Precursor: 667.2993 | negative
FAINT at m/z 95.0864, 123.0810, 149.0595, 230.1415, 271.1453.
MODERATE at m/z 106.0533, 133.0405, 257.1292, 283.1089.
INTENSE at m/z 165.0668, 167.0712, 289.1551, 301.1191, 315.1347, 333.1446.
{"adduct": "[2M-H]-", "formula": "C17H22N2O5", "rdbe": "8", "smiles": "COC(=O)Nc1ccc(NC(=O)CC2(C(=O)O)CCCCC2)cc1", "instrument": "Bruker timsTOF Pro 2", "collision_energy": "60 eV", "ccs": "255.1"}
